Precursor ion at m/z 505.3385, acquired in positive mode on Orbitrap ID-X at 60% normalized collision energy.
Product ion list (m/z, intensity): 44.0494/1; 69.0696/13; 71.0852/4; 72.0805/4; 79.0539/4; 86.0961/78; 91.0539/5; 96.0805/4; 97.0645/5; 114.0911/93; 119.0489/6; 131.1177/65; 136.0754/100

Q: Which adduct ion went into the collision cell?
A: [M+H]+
Q: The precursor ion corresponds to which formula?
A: C27H45N4O5+
Q: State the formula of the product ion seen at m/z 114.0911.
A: C6H12NO+
Q: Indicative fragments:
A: 136.0754 = tyrosine immonium, 91.0539 = benzyl/tropylium, 86.0961 = leucine/isoleucine immonium, 72.0805 = valine immonium
Q: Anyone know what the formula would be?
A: C27H44N4O5
Q: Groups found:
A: amide, phenol, benzene ring
Q: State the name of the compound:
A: dihexa
Q: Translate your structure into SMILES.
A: CCCCCC(=O)NC(Cc1ccc(O)cc1)C(=O)NC(C(=O)NCCCCCC(N)=O)C(C)CC
